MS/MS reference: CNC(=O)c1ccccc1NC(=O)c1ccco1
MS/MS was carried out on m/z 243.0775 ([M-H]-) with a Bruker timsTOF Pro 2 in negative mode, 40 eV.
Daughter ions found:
m/z,abundance,ion
67.020,17,C4H3O-
118.030,51,C7H4NO-
175.052,100,C9H7N2O2-
182.047,27,
197.073,5,C12H9N2O-
CCS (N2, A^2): 152.5
